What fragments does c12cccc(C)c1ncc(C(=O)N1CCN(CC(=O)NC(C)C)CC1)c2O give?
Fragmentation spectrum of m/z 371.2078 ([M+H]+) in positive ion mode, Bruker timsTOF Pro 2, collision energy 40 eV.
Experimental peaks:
99.092;38|130.065;3|158.060;5|185.071;4|186.055;100|186.160;18|229.098;11
